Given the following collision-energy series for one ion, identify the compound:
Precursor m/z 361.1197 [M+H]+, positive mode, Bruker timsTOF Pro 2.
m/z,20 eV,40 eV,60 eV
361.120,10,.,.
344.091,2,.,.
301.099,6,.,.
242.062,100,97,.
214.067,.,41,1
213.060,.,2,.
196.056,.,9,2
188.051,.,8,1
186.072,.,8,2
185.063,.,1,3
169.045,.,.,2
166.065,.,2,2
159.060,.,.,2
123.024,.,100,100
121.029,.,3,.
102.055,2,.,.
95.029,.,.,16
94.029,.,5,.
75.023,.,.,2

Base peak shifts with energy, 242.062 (C14H9FNO2+) first, then 123.024 (C7H4FO+) at the top of the ramp.
Candidate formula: C18H17FN2O5. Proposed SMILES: COC(=O)C(O)CNC(=O)c1cccc(NC(=O)c2ccc(F)cc2)c1. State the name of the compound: methyl (2S)-3-{[3-(4-fluorobenzamido)phenyl]formamido}-2-hydroxypropanoate.
